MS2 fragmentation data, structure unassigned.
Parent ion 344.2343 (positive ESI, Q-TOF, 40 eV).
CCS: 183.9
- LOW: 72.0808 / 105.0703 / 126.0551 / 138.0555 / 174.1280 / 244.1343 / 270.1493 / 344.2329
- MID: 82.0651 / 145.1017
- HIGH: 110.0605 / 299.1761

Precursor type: [M+H]+. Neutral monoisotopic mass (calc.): 343.2260. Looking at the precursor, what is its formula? C20H30N3O2+. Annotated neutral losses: C2H7N (dimethylamine or ethylamine) to 299.1761. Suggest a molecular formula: C20H29N3O2. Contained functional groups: amide, lactam, tertiary amine, benzene ring, pyrrolidine. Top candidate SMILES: Cc1ccccc1C1CCCN1C(=O)C1CC(=O)N(CCN(C)C)C1. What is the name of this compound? 1-[2-(dimethylamino)ethyl]-4-[2-(2-methylphenyl)pyrrolidine-1-carbonyl]pyrrolidin-2-one.
